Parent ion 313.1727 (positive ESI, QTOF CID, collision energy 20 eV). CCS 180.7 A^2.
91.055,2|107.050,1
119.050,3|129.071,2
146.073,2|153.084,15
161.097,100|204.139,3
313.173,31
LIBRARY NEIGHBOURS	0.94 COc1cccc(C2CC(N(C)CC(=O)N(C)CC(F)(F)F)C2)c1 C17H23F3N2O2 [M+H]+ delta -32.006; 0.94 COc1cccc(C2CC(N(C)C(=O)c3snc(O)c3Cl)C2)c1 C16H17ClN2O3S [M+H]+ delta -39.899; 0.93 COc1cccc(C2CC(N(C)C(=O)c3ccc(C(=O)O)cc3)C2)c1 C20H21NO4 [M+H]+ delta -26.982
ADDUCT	[M+H]+
FORMULA	C16H22F2N2O2
PRECURSOR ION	C16H23F2N2O2+
FRAGMENTS	153.084 C5H11F2N2O+
SMILES	COc1cccc(C2CC(N(C)CC(=O)NCC(F)F)C2)c1
